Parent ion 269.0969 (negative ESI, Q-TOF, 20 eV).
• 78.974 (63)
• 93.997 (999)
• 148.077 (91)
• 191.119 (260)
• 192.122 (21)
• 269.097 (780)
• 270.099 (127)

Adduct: [M-H]-
Formula: C12H18N2O3S
Fragments: 191.119 C11H15N2O-; 148.077 C9H10NO-; 93.997 CH4NO2S-; 78.974 HNO2S-
Groups: amide; sulfonamide; benzene ring
Smiles: CCc1ccc(C(=O)NCCNS(C)(=O)=O)cc1
